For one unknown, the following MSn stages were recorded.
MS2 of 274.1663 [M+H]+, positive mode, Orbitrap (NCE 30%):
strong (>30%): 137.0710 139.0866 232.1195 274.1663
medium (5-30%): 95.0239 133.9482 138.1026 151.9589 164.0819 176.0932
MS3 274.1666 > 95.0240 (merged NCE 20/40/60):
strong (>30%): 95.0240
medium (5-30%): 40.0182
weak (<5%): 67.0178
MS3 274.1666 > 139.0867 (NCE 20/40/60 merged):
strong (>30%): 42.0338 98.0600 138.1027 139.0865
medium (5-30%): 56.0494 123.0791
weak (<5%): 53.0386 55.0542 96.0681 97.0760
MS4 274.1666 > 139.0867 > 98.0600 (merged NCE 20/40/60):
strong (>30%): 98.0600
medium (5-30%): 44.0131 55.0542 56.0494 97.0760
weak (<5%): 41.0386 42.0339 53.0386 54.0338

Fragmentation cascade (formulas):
C14H20N5O+ -(C10H17N3)-> C4H3N2O+
C14H20N5O+ -(C7H9N3)-> C7H11N2O+ -(C2H3N)-> C5H8NO+
{"formula": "C14H19N5O", "smiles": "CCc1cc(NC(=O)c2ccnn2C(C)C)nc(C)n1"}
